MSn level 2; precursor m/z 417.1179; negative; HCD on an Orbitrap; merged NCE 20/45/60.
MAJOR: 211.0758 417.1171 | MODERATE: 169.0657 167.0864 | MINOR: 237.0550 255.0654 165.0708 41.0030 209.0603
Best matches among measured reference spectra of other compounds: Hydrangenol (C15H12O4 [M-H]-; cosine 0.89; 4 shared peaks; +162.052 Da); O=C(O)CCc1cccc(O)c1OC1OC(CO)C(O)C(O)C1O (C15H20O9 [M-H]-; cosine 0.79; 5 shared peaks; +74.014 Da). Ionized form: [M-H]-. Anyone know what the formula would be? C21H22O9. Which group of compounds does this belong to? Stilbenes. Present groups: ester; phenol; alcohol; glycoside; benzene ring. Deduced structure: O=C(OC1OC(CO)C(O)C(O)C1O)c1c(O)cc(O)cc1C=Cc1ccccc1.
